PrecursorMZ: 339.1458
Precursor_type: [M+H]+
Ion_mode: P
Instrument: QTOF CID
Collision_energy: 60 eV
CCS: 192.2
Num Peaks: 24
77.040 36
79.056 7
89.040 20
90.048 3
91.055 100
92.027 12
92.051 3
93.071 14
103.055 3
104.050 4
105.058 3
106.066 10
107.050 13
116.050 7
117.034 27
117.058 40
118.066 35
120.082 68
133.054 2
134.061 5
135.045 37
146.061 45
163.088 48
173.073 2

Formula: C18H18N4O3
Smiles: c1cc(-c2nc(CNc3ccc(C(N)=O)c(C)c3)no2)ccc1OC
